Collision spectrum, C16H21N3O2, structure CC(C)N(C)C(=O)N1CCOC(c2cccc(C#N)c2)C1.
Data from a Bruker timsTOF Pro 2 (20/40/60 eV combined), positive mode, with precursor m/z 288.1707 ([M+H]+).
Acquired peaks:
strong (>30%): 288.1711 [C16H22N3O2+] 215.0820 [C12H11N2O2+] 189.1025 [C11H13N2O+] 146.0603 [C9H8NO+] 100.0759 [C5H10NO+]
medium (5-30%): 246.1242 [C13H16N3O2+] 70.0291 [C3H4NO+]
